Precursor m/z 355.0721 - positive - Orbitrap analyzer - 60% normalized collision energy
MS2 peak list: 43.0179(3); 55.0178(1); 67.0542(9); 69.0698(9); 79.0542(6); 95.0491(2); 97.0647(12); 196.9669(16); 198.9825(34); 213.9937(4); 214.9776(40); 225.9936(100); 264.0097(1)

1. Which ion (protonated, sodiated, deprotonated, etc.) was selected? [M+H]+
2. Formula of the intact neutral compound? C15H16Cl2N4O2
3. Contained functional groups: amide, benzene ring, aryl chloride
4. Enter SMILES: NC(=O)C1(CNc2cnc3cc(Cl)c(Cl)cc3n2)CCOCC1
